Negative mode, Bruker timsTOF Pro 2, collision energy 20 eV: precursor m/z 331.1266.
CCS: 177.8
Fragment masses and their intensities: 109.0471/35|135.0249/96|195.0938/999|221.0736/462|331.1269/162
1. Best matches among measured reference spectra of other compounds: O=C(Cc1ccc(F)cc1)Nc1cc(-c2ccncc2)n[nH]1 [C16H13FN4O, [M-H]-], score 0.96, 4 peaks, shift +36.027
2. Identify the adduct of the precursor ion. [M-H]-
3. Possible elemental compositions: C18H18F2N2O2 (+0.7 ppm), C23H21Cl (+2.1 ppm), C21H20N2S (-2.5 ppm), C12H20F4N2O4 (-6.2 ppm); 61 CHNOPSFCl formulas within 10 ppm
4. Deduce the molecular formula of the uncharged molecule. C18H18F2N2O2
5. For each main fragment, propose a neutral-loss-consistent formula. 221.0736 C11H10FN2O2-; 195.0938 C10H12FN2O-; 135.0249 C8H4FO-
6. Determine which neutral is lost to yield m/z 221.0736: C7H7F
7. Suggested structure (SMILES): CC(NC(=O)CNC(=O)Cc1cccc(F)c1)c1ccc(F)cc1
8. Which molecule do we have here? 2-[2-(3-fluorophenyl)acetamido]-N-[1-(4-fluorophenyl)ethyl]acetamide
